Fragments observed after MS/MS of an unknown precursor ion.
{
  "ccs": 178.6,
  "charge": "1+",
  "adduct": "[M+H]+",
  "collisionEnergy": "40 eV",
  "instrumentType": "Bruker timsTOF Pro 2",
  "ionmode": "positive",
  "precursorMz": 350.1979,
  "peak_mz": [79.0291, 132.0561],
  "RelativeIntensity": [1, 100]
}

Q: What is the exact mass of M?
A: 349.1903
Q: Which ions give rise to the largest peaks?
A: 132.0561 C7H6N3+
Q: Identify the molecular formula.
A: C20H23N5O
Q: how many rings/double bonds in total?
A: 12
Q: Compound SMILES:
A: O=C(NCC1CCCN(Cc2cnc3cnccn23)C1)c1ccccc1
